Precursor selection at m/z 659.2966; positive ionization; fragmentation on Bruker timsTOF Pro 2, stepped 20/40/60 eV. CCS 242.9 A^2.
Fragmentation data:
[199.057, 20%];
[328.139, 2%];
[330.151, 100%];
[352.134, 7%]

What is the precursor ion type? [2M+H]+
Elemental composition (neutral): C16H21F2NO4
Molecular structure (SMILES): Cc1cc(C(=O)NCC2CCC(CO)O2)cc(C)c1OC(F)F
